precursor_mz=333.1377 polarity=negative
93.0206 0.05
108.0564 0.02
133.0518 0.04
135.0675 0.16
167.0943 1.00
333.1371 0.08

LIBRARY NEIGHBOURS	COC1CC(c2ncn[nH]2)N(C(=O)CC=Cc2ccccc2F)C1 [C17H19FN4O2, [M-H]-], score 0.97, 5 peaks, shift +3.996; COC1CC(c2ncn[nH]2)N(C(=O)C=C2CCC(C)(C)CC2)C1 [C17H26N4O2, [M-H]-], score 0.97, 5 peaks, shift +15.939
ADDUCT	[M-H]-
CANDIDATE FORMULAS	C16H19FN4O3 (+2.6 ppm), C16H22N4O2S (-4.1 ppm), C16H28ClO3P (-4.4 ppm), C9H22N10S2 (-6.2 ppm), C11H19F5N4O2 (+6.5 ppm); 56 CHNOPSFCl formulas within 10 ppm
FORMULA	C16H19FN4O3
FRAGMENTS	167.0943 C7H11N4O-, 135.0675 C6H7N4-, 133.0518 C6H5N4-, 93.0206 C3HN4-
SMILES	COc1ccc(F)cc1CC(=O)N1CC(OC)CC1c1ncn[nH]1
INSTRUMENT	Bruker timsTOF Pro 2
COLLISION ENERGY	20/40/60 eV combined
CCS	176.6
